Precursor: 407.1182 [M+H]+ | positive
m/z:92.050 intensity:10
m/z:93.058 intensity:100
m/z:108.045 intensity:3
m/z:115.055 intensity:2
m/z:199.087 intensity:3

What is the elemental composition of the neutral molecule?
C21H18N4O3S
What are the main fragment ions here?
108.045 C6H6NO+; 93.058 C6H7N+; 92.050 C6H6N+
SMILES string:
O=S(=O)(Nc1ccc(OCc2ccncc2)cc1)c1cnn(-c2ccccc2)c1
Instrument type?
Bruker timsTOF Pro 2
CE:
60 eV
Collision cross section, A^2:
188.8
